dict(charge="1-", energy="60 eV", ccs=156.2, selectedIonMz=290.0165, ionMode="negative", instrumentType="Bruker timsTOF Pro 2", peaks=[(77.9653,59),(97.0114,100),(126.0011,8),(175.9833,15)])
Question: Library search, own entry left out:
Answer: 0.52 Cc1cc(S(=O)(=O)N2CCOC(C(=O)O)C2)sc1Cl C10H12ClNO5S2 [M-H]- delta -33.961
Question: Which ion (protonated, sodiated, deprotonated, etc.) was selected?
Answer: [M-H]-
Question: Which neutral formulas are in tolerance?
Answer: C10H13NO5S2 (+0.9 ppm), C6H9F3N3O5P (+2.0 ppm), C9H8F2N3O4P (+5.9 ppm), C14H8F2NO2P (-7.9 ppm), C9H14N3O2PS2 (-9.4 ppm); 56 CHNOPSFCl formulas within 10 ppm
Question: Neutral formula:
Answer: C10H13NO5S2
Question: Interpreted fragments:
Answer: 175.9833 C5H6NO2S2-, 97.0114 C5H5S-, 77.9653 NO2S-
Question: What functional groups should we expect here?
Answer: carboxylic acid; sulfonamide; morpholine; thiophene
Question: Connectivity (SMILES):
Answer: c1sc(S(=O)(=O)N2CCOC(C(=O)O)C2)cc1C
